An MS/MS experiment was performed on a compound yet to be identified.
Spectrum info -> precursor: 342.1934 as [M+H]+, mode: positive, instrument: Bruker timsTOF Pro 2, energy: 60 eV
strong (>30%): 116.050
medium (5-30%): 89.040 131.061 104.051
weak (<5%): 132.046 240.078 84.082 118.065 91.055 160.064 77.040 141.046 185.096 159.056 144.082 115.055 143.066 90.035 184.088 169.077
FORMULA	C18H23N5O2
SMILES	NC(=O)NC1(c2nc(-c3cccc(CN4CCCCC4)c3)no2)CC1
